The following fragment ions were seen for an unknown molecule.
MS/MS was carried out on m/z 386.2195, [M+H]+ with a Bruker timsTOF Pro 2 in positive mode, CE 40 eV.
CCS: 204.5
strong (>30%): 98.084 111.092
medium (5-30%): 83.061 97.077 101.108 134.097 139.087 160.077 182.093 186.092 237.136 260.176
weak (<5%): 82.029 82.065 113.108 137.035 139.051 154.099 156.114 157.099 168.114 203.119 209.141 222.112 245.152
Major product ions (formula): 260.176 C15H22N3O+, 237.136 C11H17N4O2+, 160.077 C10H10NO+, 111.092 C6H11N2+, 98.084 C5H10N2+
Neutral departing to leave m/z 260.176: C5H6N2O2
What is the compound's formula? C20H27N5O3
Ring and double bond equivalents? 10
Molecular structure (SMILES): Cc1cc(NC(=O)CN2CCN(CC(=O)Nc3cccc(C)c3C)CC2)on1
